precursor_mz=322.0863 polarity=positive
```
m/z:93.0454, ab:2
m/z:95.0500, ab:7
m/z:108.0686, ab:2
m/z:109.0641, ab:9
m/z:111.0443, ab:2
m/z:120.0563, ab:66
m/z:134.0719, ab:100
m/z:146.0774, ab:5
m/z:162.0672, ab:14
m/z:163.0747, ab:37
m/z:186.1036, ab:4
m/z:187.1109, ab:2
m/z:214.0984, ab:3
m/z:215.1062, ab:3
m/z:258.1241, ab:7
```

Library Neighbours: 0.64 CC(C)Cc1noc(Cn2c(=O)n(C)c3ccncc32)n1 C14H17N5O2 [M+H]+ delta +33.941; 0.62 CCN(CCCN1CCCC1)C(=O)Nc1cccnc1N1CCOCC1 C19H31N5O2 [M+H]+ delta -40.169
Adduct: [M+H]+
Neutral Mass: 321.0783
Candidate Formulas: C14H15N3O4S (+2.2 ppm), C12H17F2N3OS2 (+2.8 ppm), C9H13ClF5N5 (+3.3 ppm), C12H18ClFN3O2P (-5.9 ppm), C16H16ClNO4 (+7.0 ppm); 72 CHNOPSFCl formulas within 10 ppm
Formula: C14H15N3O4S
Fragments: 162.0672 C8H8N3O+; 134.0719 C7H8N3+; 120.0563 C6H6N3+; 95.0500 C6H7O+
Smiles: Cc1cc(S(=O)(=O)N2CCC(=O)Nc3cccnc32)c(C)o1
Instrument: Bruker timsTOF Pro 2
Collision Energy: 40 eV
Ccs: 167.3
